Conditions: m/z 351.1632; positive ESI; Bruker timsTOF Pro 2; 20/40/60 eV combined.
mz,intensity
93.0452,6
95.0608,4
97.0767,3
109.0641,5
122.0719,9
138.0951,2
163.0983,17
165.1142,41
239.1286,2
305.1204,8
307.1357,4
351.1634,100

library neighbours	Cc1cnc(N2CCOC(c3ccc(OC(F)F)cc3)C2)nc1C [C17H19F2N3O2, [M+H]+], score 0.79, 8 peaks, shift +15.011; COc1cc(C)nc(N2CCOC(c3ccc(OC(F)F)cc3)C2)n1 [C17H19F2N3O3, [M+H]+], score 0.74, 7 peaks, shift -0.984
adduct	[M+H]+
candidate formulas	C17H20F2N4O2 (+1.4 ppm), C14H21F3N4O3 (-1.9 ppm), C10H23N8O4P (-5.9 ppm); 61 CHNOPSFCl formulas within 10 ppm
formula	C17H20F2N4O2
fragments	305.1204 C15H15F2N4O+, 163.0983 C8H11N4+, 93.0452 C5H5N2+
rdbe	9
groups	benzene ring; morpholine; pyrimidine
smiles	CN(C)c1ccnc(N2CCOC(c3ccc(OC(F)F)cc3)C2)n1
